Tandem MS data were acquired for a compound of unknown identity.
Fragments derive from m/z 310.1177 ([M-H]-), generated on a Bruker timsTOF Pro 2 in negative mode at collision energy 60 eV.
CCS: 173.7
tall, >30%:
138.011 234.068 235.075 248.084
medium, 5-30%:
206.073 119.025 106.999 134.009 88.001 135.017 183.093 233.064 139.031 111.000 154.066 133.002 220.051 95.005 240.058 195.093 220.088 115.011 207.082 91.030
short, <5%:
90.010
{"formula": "C15H16F3N3O", "smiles": "Cc1cccc(C(C)NC(=O)c2nc[nH]c2C(F)(F)F)c1C"}
